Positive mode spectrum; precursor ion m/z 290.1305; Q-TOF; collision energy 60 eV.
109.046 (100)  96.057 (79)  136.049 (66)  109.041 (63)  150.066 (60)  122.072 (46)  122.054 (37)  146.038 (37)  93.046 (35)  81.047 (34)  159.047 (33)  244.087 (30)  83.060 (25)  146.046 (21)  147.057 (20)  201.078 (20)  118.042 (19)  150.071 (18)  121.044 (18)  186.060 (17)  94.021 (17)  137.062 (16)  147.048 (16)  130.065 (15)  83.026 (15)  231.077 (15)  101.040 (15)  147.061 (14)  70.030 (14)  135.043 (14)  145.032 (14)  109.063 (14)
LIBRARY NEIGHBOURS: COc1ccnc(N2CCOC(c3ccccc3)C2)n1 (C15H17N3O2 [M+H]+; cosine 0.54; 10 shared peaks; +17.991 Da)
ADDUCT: [M+H]+
NEUTRAL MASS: 289.1227
FORMULA: C15H16FN3O2
PRECURSOR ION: C15H17FN3O2+
DIAGNOSTIC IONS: 109.046 = fluorobenzyl
SMILES: COc1ccnc(N2CCOC(c3ccc(F)cc3)C2)n1
